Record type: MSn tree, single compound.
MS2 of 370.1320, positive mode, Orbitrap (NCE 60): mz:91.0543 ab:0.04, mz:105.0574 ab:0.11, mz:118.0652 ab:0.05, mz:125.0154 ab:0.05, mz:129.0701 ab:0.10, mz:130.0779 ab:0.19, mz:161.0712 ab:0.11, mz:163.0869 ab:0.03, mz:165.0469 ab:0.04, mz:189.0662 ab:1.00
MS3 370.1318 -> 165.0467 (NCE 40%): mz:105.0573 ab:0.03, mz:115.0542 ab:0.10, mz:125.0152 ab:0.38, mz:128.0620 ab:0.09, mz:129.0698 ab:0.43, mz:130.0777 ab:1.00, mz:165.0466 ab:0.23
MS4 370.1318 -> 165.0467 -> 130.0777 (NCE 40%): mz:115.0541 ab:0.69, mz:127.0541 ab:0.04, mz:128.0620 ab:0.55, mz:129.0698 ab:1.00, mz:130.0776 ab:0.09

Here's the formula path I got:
C20H21ClN3O2+ -(C10H11N3O2)-> C10H10Cl+ -(Cl)-> C10H10+
1. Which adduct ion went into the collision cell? [M+H]+
2. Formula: C20H20ClN3O2
3. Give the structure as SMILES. O=C1NCCN1c1ccc(C(=O)N2CCCC2c2cccc(Cl)c2)cc1
